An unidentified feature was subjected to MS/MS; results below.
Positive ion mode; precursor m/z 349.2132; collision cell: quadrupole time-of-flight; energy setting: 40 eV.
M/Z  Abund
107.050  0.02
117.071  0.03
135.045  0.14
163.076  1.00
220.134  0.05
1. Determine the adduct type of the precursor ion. [M+H]+
2. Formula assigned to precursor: C19H29N2O4+
3. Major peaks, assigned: 220.134 C13H18NO2+; 163.076 C10H11O2+; 135.045 C8H7O2+
4. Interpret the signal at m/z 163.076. C10H11O2+
5. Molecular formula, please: C19H28N2O4
6. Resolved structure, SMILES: CC(C)(NCc1cccc2c1OCCCO2)C(=O)N1CCC(O)CC1
